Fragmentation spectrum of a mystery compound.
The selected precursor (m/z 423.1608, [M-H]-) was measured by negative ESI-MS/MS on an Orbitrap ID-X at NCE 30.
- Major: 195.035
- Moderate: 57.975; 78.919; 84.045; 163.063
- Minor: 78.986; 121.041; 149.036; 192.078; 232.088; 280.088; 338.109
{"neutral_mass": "424.1681", "formula": "C21H24N6O2S", "smiles": "O=C(NCCc1c[nH]c2ccccc12)C1CCCN1c1nnc(N2CCCC2=O)s1"}
